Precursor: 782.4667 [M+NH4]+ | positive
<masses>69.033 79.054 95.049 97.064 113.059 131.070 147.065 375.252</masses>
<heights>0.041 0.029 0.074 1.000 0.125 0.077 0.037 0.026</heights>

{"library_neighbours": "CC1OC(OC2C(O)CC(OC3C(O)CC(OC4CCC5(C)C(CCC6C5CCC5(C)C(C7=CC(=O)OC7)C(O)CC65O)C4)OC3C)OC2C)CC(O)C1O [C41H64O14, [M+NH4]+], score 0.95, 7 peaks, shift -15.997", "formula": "C41H64O13", "precursor_ion": "C41H68NO13+", "class": "Lipids and lipid-like molecules > Steroids and steroid derivatives > Steroid lactones", "np_class": "Terpenoids / Steroids / Cardenolides", "smiles": "CC1OC(OC2C(O)CC(OC3C(O)CC(OC4CCC5(C)C(CCC6C5CCC5(C)C(C7=CC(=O)OC7)CCC65O)C4)OC3C)OC2C)CC(O)C1O", "name": "digitoxin", "reported_from": "Digitalis lanata, Digitalis purpurea, Digitalis obscura and 5 more", "instrument": "Orbitrap ID-X", "collision_energy": "stepped or merged NCE 15/20/60"}
